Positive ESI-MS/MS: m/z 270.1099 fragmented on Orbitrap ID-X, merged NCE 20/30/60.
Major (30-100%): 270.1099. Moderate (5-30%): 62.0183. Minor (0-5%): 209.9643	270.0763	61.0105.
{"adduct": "[M+Na]+", "formula": "C14H17NO3"}
